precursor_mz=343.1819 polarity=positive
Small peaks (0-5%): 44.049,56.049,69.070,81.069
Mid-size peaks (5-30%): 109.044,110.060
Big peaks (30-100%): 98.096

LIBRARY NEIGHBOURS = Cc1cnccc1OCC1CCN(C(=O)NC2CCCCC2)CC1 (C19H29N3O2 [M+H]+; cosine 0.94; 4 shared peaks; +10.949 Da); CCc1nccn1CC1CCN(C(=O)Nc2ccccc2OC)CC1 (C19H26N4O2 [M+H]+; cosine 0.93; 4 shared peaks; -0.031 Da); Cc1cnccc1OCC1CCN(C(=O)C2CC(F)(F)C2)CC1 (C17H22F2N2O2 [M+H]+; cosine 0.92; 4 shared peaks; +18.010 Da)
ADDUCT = [M+H]+
NEUTRAL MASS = 342.1744
CANDIDATE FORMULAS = C20H23FN2O2 (+0.8 ppm), C15H26F4N2S (-1.9 ppm), C14H29Cl2FN4 (-2.1 ppm), C15H24ClFN6 (+3.3 ppm), C10H24F2N8OS (-4.6 ppm); 22 CHNOPSFCl formulas within 5 ppm
FORMULA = C20H23FN2O2
FRAGMENTS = 110.060 C6H8NO+, 109.044 C7H6F+, 98.096 C6H12N+
DIAGNOSTIC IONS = 109.044 = fluorobenzyl
SMILES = c1ccc(C)c(OCC2CCN(C(=O)Cc3ccc(F)cc3)CC2)n1
INSTRUMENT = Orbitrap ID-X
COLLISION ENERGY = NCE 60
